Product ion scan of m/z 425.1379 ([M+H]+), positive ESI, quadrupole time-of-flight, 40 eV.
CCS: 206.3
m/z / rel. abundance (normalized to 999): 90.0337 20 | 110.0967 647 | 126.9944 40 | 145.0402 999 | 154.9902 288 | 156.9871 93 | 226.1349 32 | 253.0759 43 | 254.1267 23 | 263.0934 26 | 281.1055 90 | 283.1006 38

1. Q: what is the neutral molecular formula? C22H21ClN4O3
2. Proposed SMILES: O=C(c1cc(O)cc(Cl)c1)N1CCC2C1CCCN2C(=O)c1n[nH]c2ccccc12
